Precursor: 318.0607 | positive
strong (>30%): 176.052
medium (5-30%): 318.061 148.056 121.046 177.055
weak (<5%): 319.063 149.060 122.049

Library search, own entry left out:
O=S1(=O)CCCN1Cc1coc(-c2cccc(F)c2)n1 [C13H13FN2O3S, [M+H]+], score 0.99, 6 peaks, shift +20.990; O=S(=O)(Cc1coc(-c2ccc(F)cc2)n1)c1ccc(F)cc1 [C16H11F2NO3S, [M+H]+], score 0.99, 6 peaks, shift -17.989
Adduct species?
[M+H]+
Possible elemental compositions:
C10H20ClNO4S2 (+3.8 ppm), C16H12FNO3S (+3.9 ppm), C8H17ClFN5OS2 (-4.1 ppm), C11H10F3N5OS (-7.5 ppm); 65 CHNOPSFCl formulas within 10 ppm
What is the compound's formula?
C16H12FNO3S
Inferred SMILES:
O=S(=O)(Cc1coc(-c2ccc(F)cc2)n1)c1ccccc1
Instrument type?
Bruker timsTOF Pro 2
Which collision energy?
20 eV
Collision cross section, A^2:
168.7
